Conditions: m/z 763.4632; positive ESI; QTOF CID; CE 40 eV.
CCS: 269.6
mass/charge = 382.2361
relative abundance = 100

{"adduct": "[2M+H]+", "neutral_mass": "381.2277", "formula": "C20H27N7O", "precursor_ion": "C40H55N14O2+"}
